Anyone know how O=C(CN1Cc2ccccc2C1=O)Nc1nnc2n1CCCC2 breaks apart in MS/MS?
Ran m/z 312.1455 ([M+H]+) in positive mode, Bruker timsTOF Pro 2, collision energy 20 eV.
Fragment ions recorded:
139.099	73	C6H11N4+
146.061	24	C9H8NO+
174.056	14	C10H8NO2+
312.146	100	C16H18N5O2+
Ion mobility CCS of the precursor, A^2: 172.3
